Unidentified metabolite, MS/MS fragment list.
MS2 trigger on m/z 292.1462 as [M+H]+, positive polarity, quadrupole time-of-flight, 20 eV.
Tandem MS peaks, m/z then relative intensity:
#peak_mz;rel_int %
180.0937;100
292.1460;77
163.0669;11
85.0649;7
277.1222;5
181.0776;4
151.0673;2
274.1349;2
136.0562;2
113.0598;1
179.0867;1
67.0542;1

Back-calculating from [M+H]+, 292.1462 - 1.0073 yields a neutral mass of 291.1389 Da.
18 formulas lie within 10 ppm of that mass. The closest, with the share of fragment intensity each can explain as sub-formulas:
C15H18FN3O2 +2.1 ppm, 100%
C8H15F2N9O +7.4 ppm, 99%
C10H21N5O3S +8.3 ppm, 99%
Explained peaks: C15H18FN3O2 ties C8H15F2N9O. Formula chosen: C15H18FN3O2 (+2.1 ppm, RDBE 8).
Major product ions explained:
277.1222 C14H16FN3O2+, loss of a methyl radical (CH3)
180.0937 C9H11FN3+, loss of C6H8O2
85.0649 C5H9O+, loss of C10H10FN3O
Fragments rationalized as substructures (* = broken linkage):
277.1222 *c1c(F)cccc1NCc1noc(C2CCOCC2)n1
85.0649 *C1CCOCC1
We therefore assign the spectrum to Cc1c(F)cccc1NCc1noc(C2CCOCC2)n1, a compound of formula C15H18FN3O2.
